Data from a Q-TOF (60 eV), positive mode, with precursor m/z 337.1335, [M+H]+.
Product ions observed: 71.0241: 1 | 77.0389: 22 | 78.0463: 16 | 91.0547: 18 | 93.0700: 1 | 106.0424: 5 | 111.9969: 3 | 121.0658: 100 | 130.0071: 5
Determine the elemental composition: C15H20N4O3S. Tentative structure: CCCn1c(SCC(=O)NCc2ccc(OC)cc2)n[nH]c1=O.
